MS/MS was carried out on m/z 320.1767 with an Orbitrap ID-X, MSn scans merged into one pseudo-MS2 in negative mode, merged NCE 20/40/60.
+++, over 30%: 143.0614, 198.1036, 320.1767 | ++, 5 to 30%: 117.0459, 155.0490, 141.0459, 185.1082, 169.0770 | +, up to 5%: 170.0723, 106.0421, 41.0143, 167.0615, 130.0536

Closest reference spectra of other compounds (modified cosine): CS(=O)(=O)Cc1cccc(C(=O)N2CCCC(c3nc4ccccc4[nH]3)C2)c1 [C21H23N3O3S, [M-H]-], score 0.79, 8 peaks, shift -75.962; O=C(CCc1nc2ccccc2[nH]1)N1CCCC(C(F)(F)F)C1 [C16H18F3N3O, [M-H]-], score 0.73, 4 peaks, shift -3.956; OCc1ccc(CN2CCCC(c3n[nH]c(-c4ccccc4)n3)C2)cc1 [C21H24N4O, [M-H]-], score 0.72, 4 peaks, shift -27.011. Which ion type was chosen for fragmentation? [M-H]-. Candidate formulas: C12H24F5N3O (+0.1 ppm), C20H23N3O (-0.4 ppm), C12H25ClFN7 (-1.3 ppm); 8 CHNOPSFCl formulas within 5 ppm. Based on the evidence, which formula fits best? C20H23N3O. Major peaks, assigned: 198.1036 C12H12N3-, 185.1082 C12H13N2-, 170.0723 C10H8N3-, 169.0770 C11H9N2-, 155.0490 C9H5N3-, 143.0614 C9H7N2-, 141.0459 C9H5N2-, 117.0459 C7H5N2-. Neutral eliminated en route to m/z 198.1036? C8H10O. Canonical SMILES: c1cccc2nc(C3CCCN(Cc4ccc(OC)cc4)C3)[nH]c12.
